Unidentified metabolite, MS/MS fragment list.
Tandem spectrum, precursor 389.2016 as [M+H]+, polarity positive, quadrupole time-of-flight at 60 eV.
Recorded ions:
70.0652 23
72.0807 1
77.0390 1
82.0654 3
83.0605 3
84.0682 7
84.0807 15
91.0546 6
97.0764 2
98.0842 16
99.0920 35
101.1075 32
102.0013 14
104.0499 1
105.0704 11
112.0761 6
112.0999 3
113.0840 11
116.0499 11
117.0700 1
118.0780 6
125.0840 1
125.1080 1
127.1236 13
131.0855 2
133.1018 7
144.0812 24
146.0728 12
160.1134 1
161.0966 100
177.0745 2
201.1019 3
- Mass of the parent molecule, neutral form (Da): 388.1933
- Exercise: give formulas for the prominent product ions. 127.1236 C7H15N2+; 102.0013 C3H4NOS+; 101.1075 C5H13N2+; 99.0920 C5H11N2+; 98.0842 C5H10N2+; 84.0807 C5H10N+; 84.0682 C4H8N2+; 70.0652 C4H8N+
- Note: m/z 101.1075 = C5H13N2+
- Which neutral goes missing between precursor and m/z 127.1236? C13H14N2O2S
- MolecularFormula: C20H28N4O2S
- Top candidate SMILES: CC(Sc1nnc(-c2ccc(C(C)(C)C)cc2)o1)C(=O)N1CCN(C)CC1
